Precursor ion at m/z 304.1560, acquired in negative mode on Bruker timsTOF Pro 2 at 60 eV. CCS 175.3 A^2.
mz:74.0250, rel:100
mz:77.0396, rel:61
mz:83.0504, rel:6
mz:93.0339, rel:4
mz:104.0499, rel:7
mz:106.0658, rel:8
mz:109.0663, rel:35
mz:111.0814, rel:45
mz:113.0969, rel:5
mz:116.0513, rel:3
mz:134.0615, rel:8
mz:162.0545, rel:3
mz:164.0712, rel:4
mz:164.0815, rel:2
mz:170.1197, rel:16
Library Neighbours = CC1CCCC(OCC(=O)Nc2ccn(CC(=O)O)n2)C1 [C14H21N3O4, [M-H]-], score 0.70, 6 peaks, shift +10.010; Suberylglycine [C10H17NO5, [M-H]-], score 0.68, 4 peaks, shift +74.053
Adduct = [M-H]-
Formula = C17H23NO4
Fragments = 111.0814 C7H11O-, 77.0396 C6H5-, 74.0250 C2H4NO2-
Rdbe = 7
Groups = carboxylic acid, amide, benzene ring
Smiles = CC1CCCCC1OCC(=O)NCc1cccc(C(=O)O)c1
Name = 3-({2-[(2-methylcyclohexyl)oxy]acetamido}methyl)benzoic acid
